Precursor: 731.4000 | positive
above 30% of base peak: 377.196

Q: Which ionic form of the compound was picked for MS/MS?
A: [2M+Na]+
Q: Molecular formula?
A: C20H26N4O2
Q: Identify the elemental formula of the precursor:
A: C40H52N8NaO4+
Q: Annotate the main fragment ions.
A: 377.196 C20H26N4NaO2+
Q: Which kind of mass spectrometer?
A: Bruker timsTOF Pro 2
Q: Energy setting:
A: 60 eV
Q: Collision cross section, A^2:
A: 270.8
